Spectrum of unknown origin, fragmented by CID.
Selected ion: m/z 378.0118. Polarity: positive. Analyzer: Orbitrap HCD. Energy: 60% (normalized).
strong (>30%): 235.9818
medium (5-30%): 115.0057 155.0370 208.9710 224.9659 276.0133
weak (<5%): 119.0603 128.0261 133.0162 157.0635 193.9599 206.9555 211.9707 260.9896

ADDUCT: [M+H]+
FORMULA: C15H13BrClN5
RDBE: 11
SMILES: c1(Cl)cnn(CC2CN(c3ncc4cc(Br)ccc4n3)C2)c1
